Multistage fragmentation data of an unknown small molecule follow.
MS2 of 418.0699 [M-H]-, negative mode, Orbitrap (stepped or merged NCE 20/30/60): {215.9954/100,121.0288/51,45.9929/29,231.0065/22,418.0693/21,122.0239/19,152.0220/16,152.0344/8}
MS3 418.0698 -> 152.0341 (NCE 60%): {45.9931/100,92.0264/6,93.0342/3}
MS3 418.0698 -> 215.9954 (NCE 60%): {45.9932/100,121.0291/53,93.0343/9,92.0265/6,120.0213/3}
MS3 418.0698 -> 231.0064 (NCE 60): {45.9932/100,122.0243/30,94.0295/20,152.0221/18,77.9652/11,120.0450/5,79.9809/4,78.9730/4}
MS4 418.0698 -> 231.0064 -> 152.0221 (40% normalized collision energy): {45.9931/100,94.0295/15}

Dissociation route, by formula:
C18H16N3O7S- -(C11H10N2O4S)-> C7H6NO3-
formula: C18H17N3O7S
smiles: COc1ccc(S(=O)(=O)NC(Cc2c[nH]c3ccccc23)C(=O)O)cc1[N+](=O)[O-]
